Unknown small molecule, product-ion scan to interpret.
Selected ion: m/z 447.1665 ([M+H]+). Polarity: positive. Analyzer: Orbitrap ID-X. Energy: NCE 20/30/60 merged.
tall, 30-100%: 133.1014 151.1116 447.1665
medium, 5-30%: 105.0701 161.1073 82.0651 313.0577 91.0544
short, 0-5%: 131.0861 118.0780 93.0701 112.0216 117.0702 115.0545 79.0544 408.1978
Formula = C19H25F3N4O3S
Smiles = Cc1cc(C)c(C)c(S(=O)(=O)N2CCC(n3nc(C(F)(F)F)n(C)c3=O)CC2)c1C
